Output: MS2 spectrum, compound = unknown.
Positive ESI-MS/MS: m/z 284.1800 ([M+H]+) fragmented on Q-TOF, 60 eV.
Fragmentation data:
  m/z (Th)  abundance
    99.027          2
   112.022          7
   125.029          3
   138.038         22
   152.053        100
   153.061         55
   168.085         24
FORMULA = C14H25N3OS
RDBE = 4
SMILES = CCN(CC)C(=O)NC(C)c1nc(C(C)(C)C)cs1
